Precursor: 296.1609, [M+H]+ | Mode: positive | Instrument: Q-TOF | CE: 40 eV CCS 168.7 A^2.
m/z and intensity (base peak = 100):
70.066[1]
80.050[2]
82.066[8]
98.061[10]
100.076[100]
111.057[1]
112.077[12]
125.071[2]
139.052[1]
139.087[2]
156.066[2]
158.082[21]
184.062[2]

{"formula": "C14H21N3O4", "name": "2-(cyclopropylmethoxy)-1-[(2R,3S)-2-methyl-3-(3-methyl-1,2,4-oxadiazol-5-yl)morpholin-4-yl]ethan-1-one", "smiles": "Cc1noc(C2C(C)OCCN2C(=O)COCC2CC2)n1"}
